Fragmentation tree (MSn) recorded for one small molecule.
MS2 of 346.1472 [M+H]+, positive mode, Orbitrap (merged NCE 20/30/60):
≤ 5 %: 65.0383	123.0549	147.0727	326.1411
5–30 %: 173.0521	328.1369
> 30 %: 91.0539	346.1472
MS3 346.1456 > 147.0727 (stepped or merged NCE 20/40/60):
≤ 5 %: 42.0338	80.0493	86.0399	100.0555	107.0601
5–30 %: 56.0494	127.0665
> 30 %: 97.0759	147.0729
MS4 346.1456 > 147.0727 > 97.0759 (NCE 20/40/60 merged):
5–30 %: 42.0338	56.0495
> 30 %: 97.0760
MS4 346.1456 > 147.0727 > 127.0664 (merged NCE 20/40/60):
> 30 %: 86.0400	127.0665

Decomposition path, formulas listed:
C17H18F2N5O+ -(C11H9N3O)-> C6H9F2N2+ -(CF2)-> C5H9N2+
C17H18F2N5O+ -(C11H9N3O)-> C6H9F2N2+ -(FH)-> C6H8FN2+
What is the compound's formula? C17H17F2N5O. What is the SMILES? Cc1nn(C(F)F)c(C)c1C(=O)Nc1ccn(Cc2ccccc2)n1.
